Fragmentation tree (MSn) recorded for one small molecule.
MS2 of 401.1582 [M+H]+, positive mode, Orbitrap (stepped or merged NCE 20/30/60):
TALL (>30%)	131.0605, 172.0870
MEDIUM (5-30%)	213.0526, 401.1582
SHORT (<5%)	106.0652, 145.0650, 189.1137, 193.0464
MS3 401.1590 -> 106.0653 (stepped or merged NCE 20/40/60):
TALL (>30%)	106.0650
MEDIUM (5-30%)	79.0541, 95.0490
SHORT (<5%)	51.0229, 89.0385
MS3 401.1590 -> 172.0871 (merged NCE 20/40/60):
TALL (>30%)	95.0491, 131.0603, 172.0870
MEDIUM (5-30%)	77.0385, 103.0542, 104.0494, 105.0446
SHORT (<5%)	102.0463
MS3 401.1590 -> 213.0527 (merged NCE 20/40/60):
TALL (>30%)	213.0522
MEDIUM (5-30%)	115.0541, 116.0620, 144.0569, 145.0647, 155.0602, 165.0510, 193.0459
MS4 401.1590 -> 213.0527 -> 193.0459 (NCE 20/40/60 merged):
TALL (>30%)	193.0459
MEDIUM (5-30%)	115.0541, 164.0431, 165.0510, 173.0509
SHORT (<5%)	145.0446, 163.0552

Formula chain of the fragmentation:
C21H20F3N4O+ -(C14H12F3N3O)-> C7H8N+
C21H20F3N4O+ -(C11H10F3NO)-> C10H10N3+
C21H20F3N4O+ -(C10H12N4)-> C11H8F3O+ -(FH)-> C11H7F2O+
Write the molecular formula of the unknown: C21H19F3N4O
2D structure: Cc1nc(C(NC(=O)C2CC2c2ccc(C(F)(F)F)cc2)c2ccccc2)n[nH]1
